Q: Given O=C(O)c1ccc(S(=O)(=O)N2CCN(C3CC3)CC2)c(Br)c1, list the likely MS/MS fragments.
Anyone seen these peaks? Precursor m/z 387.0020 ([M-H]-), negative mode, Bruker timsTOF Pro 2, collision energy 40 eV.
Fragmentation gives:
LARGE (over 30%): 78.919 [Br-] 154.950 [C6H4Br-] 218.912 [C6H4BrO2S-]
MEDIUM (5 to 30%): 189.072 [C7H13N2O2S-] 263.085 [C13H15N2O2S-]
CCS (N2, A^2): 195.3
